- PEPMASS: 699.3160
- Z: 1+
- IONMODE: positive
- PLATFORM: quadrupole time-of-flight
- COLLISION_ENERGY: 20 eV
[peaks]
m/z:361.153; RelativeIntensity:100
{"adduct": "[2M+Na]+", "formula": "C20H22N2O3"}
